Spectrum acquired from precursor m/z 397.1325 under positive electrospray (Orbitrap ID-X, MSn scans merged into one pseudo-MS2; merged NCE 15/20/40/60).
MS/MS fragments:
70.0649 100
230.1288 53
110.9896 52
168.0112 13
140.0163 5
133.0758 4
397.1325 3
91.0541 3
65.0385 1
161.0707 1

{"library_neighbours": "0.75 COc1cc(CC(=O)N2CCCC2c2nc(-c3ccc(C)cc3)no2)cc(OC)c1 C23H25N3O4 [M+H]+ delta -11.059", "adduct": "[M+H]+", "candidate_formulas": "C20H20N4O3S (-1.0 ppm), C12H28Cl2FN4O3P (-2.0 ppm), C15H26ClF4O3P (+2.0 ppm), C15H23F2N2O6P (-2.4 ppm), C15H15F3N8O2 (-4.5 ppm); 77 CHNOPSFCl formulas within 5 ppm", "formula": "C20H20N4O3S", "fragments": "230.1288 C13H16N3O+, 168.0112 C7H6NO2S+, 140.0163 C6H6NOS+, 110.9896 C5H3OS+, 70.0649 C4H8N+", "smiles": "Cc1cccc(-c2noc(C3CCCN3C(=O)CNC(=O)c3cccs3)n2)c1", "name": "N-(2-{2-[3-(3-METHYLPHENYL)-1,2,4-OXADIAZOL-5-YL]PYRROLIDIN-1-YL}-2-OXOETHYL)THIOPHENE-2-CARBOXAMIDE"}
